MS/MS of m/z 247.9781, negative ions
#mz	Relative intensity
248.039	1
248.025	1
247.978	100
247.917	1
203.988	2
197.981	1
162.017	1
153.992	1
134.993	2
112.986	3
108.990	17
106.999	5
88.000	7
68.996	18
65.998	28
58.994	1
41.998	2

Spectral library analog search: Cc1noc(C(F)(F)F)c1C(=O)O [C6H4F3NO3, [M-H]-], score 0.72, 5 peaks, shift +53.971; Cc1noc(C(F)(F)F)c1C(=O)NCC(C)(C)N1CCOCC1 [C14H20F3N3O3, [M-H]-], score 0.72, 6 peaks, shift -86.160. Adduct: [M-H]-. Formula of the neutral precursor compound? C6HF6NO3. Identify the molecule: bis(trifluoromethyl)-1,2-oxazole-4-carboxylic acid. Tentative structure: O=C(O)c1c(C(F)(F)F)noc1C(F)(F)F. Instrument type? Orbitrap ID-X. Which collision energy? NCE 20/45/60 merged.
